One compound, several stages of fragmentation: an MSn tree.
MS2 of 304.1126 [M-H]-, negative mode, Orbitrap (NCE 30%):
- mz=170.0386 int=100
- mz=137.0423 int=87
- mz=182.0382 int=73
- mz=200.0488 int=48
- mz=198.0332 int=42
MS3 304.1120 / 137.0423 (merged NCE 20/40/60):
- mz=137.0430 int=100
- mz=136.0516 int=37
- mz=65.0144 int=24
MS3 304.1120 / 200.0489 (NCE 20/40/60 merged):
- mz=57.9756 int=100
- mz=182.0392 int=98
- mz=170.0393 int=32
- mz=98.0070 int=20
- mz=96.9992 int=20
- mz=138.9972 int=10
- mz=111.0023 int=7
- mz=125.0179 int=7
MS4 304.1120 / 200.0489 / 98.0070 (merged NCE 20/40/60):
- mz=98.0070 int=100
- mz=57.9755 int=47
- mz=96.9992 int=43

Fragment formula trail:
C15H18N3O2S-, minus C7H9N3O2 gives C8H9S-
C15H18N3O2S-, minus C8H8 gives C7H10N3O2S-
Anyone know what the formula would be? C15H19N3O2S
Top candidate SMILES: CNC(=O)Cn1c(CO)cnc1SCc1ccccc1C
